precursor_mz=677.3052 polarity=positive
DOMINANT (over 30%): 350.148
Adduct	[2M+Na]+
Neutral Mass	327.1583
Formula	C18H21N3O3
Precursor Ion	C36H42N6NaO6+
Fragments	350.148 C18H21N3NaO3+
Rdbe	10
Instrument	Bruker timsTOF Pro 2
Collision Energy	40 eV
Ccs	253.8
